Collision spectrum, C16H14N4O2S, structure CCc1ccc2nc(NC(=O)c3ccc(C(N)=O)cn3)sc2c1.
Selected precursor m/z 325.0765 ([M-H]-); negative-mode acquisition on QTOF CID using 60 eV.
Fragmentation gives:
above 30% of base peak: 134.0063 [C7H4NS-]; 161.0178 [C8H5N2S-]; 176.0412 [C9H8N2S-]
5-30%: 147.0144 [C8H5NS-]; 163.0097; 176.0171 [C9H6NOS-]; 177.0486 [C9H9N2S-]
below 5%: 148.0109 [C7H4N2S-]; 150.0385 [C8H8NS-]; 175.0322 [C9H7N2S-]; 178.0354; 267.0498
CCS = 183.3
